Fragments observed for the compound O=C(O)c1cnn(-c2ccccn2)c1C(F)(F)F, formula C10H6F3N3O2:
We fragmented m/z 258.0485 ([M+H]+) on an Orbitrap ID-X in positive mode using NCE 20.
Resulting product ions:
STRONG (>30%) | 218.0360 [C10H5FN3O2+] 238.0420 [C10H6F2N3O2+] 258.0482 [C10H7F3N3O2+]
MEDIUM (5-30%) | 190.0410 [C9H5FN3O+]
WEAK (<5%) | 96.0441 172.0508 [C9H6N3O+]
